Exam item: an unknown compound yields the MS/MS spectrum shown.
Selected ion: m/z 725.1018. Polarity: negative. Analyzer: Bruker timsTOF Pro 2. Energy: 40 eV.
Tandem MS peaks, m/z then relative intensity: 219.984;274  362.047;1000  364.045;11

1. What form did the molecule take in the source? [2M-H]-
2. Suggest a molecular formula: C14H18ClNO6S
3. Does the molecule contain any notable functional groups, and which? carboxylic acid, methoxy, sulfonamide, benzene ring, aryl chloride
4. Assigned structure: COc1cc(Cl)ccc1S(=O)(=O)NCC1(C(=O)O)CCOCC1
